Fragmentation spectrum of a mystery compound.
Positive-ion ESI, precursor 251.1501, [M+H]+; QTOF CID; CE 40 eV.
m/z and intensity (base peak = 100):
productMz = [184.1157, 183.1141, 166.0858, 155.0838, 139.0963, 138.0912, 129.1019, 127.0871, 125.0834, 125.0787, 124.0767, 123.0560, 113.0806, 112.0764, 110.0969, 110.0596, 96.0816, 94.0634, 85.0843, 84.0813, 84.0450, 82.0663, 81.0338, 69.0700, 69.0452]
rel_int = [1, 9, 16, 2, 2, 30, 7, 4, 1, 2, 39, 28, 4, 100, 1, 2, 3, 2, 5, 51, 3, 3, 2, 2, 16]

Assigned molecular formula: C12H18N4O2
Assigned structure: NC(=O)C1CCCN(C(=O)CCn2cccn2)C1
Identified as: 1-[3-(1H-pyrazol-1-yl)propanoyl]piperidine-3-carboxamide
